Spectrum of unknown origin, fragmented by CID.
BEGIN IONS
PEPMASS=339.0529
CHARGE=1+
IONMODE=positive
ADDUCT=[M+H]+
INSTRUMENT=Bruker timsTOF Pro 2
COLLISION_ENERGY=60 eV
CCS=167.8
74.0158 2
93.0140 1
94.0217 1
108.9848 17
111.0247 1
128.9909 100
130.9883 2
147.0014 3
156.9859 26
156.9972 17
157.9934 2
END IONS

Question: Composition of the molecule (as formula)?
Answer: C13H11ClF4N2O2
Question: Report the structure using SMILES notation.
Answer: C1C(C(F)(F)F)C(C(N)=O)CN1C(=O)c1cc(F)cc(Cl)c1
